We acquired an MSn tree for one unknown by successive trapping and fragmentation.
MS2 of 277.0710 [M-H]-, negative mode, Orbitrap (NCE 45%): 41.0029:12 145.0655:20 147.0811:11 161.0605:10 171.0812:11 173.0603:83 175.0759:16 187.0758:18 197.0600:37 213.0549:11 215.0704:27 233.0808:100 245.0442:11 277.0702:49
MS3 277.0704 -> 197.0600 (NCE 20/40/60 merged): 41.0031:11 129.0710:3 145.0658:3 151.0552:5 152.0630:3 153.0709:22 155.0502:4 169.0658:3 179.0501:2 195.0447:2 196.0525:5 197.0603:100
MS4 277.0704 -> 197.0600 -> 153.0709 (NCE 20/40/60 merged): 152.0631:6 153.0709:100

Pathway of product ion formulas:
C14H13O6- -(CH4O4)-> C13H9O2- -(CO2)-> C12H9-
- Based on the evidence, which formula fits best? C14H14O6
- Pathway/superclass/class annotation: Shikimates and Phenylpropanoids; Coumarins; Isocoumarins
- Identify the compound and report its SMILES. CC12CC(O)C(O)C=C1c1cc(O)cc(O)c1C(=O)O2
